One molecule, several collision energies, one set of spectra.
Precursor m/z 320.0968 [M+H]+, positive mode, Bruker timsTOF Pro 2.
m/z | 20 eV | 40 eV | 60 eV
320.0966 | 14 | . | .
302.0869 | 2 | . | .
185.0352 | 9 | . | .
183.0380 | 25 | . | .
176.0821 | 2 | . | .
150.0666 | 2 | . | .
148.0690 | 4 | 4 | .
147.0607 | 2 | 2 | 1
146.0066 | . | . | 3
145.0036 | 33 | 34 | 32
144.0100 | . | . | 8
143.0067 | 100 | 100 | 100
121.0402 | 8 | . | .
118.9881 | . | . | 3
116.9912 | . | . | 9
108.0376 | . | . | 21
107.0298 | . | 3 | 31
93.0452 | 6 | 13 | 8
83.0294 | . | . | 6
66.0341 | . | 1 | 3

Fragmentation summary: 183.0380 C10H9ClF+; 143.0067 C7H5ClF+; 108.0376 C7H5F+; 107.0298 C7H4F+; 93.0452 C5H5N2+
Composition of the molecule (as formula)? C16H15ClFN3O
Which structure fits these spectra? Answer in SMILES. Cc1cnc(C(=O)N(Cc2c(F)cccc2Cl)C2CC2)cn1
